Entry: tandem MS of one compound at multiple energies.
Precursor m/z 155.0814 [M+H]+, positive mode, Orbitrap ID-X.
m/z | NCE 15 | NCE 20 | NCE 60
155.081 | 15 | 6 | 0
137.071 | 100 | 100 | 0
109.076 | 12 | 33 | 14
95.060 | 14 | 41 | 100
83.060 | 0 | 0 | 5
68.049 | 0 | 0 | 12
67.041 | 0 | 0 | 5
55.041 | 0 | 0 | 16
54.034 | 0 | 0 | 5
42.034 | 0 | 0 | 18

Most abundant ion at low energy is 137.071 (C7H9N2O+); at high energy it is 95.060 (C5H7N2+).
{"fragments": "137.071 C7H9N2O+; 109.076 C6H9N2+; 95.060 C5H7N2+", "formula": "C7H10N2O2", "name": "3-(1-methyl-1H-pyrazol-3-yl)propanoic acid", "smiles": "Cn1ccc(CCC(=O)O)n1"}
